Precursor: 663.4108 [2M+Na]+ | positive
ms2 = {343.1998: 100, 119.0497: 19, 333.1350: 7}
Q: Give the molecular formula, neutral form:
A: C18H28N2O3
Q: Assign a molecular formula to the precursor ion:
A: C36H56N4NaO6+
Q: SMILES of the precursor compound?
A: COc1ccc(CCC(C)NC(=O)NC2CCC(O)CC2)cc1
Q: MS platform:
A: Bruker timsTOF Pro 2
Q: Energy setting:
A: 40 eV
Q: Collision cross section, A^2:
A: 251.1
